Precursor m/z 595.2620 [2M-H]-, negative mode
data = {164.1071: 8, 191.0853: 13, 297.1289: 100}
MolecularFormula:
C14H22N2O3S
Predicted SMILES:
C(C)N(C)S(=O)(=O)N(Cc1cccc(O)c1)CC1CC1
MS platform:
Bruker timsTOF Pro 2
Energy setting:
40 eV
CCS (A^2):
233.2
